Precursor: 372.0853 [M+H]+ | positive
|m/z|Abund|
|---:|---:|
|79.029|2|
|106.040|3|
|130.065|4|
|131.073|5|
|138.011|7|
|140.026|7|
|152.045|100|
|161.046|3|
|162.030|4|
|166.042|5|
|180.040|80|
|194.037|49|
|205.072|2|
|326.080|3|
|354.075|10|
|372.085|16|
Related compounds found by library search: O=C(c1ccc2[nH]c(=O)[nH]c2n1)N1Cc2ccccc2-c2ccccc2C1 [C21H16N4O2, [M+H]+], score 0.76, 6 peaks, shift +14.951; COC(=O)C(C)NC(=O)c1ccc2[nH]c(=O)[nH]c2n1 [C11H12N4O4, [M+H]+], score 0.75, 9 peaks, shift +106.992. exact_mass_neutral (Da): 371.0785. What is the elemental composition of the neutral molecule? C17H14ClN5O3. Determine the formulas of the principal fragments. 354.075 C17H13ClN5O2+, 194.037 C10H9ClNO+, 166.042 C9H9ClN+, 162.030 C7H4N3O2+, 140.026 C7H7ClN+, 138.011 C7H5ClN+, 131.073 C9H9N+, 130.065 C9H8N+. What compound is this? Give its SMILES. O=C(NC1CCN(c2cccc(Cl)c2)C1=O)c1ccc2[nH]c(=O)[nH]c2n1. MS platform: Orbitrap ID-X. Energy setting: merged NCE 20/30/60.
